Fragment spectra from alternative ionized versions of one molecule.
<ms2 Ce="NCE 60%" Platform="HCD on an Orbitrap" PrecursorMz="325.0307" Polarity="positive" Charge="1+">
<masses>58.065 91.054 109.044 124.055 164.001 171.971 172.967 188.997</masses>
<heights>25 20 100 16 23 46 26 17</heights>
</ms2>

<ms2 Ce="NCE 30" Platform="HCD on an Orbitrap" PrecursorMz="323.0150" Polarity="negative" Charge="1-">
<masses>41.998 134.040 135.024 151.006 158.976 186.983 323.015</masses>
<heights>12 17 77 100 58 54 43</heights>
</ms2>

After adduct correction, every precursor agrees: 324.0234 from 325.0307 as [M+H]+, 324.0223 from 323.0150 as [M-H]-.
What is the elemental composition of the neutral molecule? C15H11Cl2FN2O
Which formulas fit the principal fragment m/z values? from the [M+H]+ precursor, 171.971 C7H4Cl2N+, 124.055 C7H7FN+, 109.044 C7H6F+, 91.054 C7H7+
Structure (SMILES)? O=C(Cc1ccc(F)cc1)NN=Cc1ccc(Cl)cc1Cl
